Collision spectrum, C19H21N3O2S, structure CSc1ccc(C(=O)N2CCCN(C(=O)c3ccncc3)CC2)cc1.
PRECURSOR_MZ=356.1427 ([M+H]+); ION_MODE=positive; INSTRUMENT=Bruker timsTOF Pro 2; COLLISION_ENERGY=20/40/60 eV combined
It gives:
77.039 | 2.0 C6H5+; 79.042 | 3.1 C5H5N+; 79.054 | 4.9 C6H7+; 80.050 | 7.3 C5H6N+; 123.027 | 10.8 C7H7S+; 137.006 | 2.0 C7H5OS+; 151.022 | 100.0 C8H7OS+; 153.019 | 5.7; 356.143 | 47.9 C19H22N3O2S+
Collision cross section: 192.2
